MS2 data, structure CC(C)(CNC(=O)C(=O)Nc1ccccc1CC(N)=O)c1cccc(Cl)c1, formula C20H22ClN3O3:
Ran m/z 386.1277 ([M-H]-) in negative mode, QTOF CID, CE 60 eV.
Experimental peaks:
strong [over 30%]:
132.0458	116.0508	106.0661
medium [5 to 30%]:
171.0567
weak [up to 5%]:
141.0446	104.0495
